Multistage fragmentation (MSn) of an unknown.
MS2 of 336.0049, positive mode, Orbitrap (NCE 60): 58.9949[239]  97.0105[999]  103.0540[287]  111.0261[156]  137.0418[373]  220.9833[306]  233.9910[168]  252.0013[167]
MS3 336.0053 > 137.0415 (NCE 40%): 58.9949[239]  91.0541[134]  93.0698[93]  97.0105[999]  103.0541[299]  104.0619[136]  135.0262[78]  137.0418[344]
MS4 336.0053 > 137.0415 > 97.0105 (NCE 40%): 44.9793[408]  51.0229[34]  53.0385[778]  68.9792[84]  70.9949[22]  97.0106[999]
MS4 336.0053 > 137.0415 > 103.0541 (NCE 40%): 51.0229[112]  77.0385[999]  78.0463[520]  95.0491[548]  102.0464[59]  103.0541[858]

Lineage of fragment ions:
C15H15BrNOS+ -(C7H6BrNO)-> C8H9S+ -(C3H4)-> C5H5S+
C15H15BrNOS+ -(C7H6BrNO)-> C8H9S+ -(H2S)-> C8H7+
How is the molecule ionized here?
[M+H]+
Give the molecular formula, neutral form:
C15H14BrNOS
SMILES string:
Brc1ccc2c(c1)C1OCCC1C(c1cccs1)N2
